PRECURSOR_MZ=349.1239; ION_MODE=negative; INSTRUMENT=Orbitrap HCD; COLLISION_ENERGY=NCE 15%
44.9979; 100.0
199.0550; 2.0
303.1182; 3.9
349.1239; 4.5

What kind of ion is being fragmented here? [M+HCOO]-. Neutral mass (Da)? 304.1245. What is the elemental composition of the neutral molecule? C16H20N2O2S. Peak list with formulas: 303.1182 C16H19N2O2S-. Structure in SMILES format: O=C(NCCc1ccccc1)NCCC(O)c1ccsc1.
